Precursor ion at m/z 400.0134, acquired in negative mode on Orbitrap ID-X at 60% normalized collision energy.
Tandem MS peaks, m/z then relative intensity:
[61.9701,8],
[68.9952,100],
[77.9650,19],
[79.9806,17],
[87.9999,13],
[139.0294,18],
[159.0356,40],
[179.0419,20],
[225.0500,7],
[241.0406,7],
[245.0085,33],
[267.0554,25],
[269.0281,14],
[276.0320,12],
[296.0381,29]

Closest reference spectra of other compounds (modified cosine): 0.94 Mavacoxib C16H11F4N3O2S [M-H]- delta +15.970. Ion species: [M-H]-. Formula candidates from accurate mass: C16H11ClF3N3O2S (-1.5 ppm), C18H10F2N3O2PS (+1.8 ppm), C12H14Cl2F5NO4 (-3.3 ppm), C12H12F4N3O4PS (-3.9 ppm), C15H8F4N3O4P (+4.5 ppm); 108 CHNOPSFCl formulas within 5 ppm. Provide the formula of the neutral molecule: C16H11ClF3N3O2S. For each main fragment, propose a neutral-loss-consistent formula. 79.9806 H2NO2S-, 77.9650 NO2S-, 68.9952 CF3-, 61.9701 NOS-. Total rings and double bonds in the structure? 11. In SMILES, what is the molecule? NS(=O)(=O)c1ccc(-n2nc(C(F)(F)F)cc2-c2ccc(Cl)cc2)cc1.
